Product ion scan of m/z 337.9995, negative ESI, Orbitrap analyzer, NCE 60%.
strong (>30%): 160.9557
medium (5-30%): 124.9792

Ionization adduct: [M-H]-. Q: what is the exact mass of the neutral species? 339.0065. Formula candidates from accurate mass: C9H8F2N3O7P (0.0 ppm), C15H11Cl2NO4 (+0.8 ppm), C11H9ClF3N3O2S (+3.4 ppm), C9H6ClN9O2S (+4.2 ppm); 50 CHNOPSFCl formulas within 5 ppm. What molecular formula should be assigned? C15H11Cl2NO4. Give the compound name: N-(1,3-benzodioxol-5-yl)-2-(2,4-dichlorophenoxy)acetamide. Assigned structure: O=C(COc1ccc(Cl)cc1Cl)Nc1ccc2c(c1)OCO2.
